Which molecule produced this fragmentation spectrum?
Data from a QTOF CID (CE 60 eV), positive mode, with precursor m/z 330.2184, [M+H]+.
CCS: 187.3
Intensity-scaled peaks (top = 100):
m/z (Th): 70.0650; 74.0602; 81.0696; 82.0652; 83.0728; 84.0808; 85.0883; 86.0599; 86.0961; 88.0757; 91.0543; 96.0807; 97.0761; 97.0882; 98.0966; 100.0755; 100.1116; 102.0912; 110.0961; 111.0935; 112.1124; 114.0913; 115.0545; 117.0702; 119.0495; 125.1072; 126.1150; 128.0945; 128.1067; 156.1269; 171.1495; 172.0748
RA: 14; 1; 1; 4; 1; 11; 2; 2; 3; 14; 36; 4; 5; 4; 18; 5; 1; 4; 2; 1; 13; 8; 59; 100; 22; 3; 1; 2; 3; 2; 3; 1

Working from [M+H]+: M = 330.2184 - 1.0073 = 329.2111 Da.
20 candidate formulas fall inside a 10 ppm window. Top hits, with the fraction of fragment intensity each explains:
C12H27N9S +0.3 ppm, 65%
C19H27N3O2 +2.4 ppm, 100%
C12H24FN9O +7.1 ppm, 83%
C24H27N -9.8 ppm, 78%
best_formula=C19H27N3O2 ppm_error=+2.4 rdbe=8
Explaining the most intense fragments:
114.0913 C6H12NO+, loss of C13H16N2O
112.1124 C7H14N+, loss of C12H14N2O2
98.0966 C6H12N+, loss of C13H16N2O2
91.0543 C7H7+, loss of C12H21N3O2
88.0757 C4H10NO+, loss of C15H18N2O
84.0808 C5H10N+, loss of C14H18N2O2
70.0650 C4H8N+, loss of C15H20N2O2
Suggested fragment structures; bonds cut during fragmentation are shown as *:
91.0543 *c1ccccc1C
88.0757 *CCN(*)CCO
Candidate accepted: Cc1ccccc1-c1cnc(CN2CCN(CCO)C(C)(C)C2)o1, C19H27N3O2.
